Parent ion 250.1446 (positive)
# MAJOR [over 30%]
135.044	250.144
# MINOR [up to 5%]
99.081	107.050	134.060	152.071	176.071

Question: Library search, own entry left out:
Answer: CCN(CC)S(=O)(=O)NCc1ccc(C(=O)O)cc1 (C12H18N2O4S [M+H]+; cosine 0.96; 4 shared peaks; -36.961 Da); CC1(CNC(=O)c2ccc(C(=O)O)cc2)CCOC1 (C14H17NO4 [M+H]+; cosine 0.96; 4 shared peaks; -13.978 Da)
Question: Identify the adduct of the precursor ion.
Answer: [M+H]+
Question: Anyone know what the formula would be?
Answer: C14H19NO3
Question: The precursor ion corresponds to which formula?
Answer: C14H20NO3+
Question: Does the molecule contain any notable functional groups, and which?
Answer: amide; methoxy; benzene ring
Question: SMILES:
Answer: O(C)c1cccc(C(=O)NC2COCC2(C)C)c1
Question: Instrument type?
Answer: Bruker timsTOF Pro 2
Question: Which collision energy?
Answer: 20 eV
